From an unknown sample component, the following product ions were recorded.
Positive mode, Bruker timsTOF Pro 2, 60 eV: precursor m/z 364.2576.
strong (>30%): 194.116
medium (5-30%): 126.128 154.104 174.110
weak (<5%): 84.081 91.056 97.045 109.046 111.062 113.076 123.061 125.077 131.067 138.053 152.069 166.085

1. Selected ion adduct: [M+H]+
2. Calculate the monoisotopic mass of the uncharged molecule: 363.2497
3. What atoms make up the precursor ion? C18H33F3N3O+
4. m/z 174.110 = C9H14F2N+
5. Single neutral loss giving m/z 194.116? C9H18N2O
6. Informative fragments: 84.081 = tetrahydropyridinium (piperidine type)
7. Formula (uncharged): C18H32F3N3O
8. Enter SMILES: CC(C)N1CCC(NC(=O)CN2CCC(C(F)(F)F)C(C)(C)C2)CC1
